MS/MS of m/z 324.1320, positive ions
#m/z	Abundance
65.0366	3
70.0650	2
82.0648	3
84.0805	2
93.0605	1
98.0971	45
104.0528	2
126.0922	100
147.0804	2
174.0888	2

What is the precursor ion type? [M+Na]+. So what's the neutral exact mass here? 301.1426. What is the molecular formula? C16H19N3O3. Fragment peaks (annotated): 126.0922 C7H12NO+; 98.0971 C6H12N+; 82.0648 C5H8N+. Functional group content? ester; lactam; benzene ring; imidazole. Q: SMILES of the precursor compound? Cn1cnc2cc(C(=O)OCCN3CCCCC3=O)ccc21. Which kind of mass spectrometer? Bruker timsTOF Pro 2. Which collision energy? 60 eV. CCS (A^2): 181.7.
